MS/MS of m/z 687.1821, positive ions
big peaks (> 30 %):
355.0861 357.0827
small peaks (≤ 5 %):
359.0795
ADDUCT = [2M+Na]+
NEUTRAL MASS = 332.0961
FORMULA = C14H21ClN2O3S
INSTRUMENT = Bruker timsTOF Pro 2
COLLISION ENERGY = 20/40/60 eV combined
CCS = 250.6
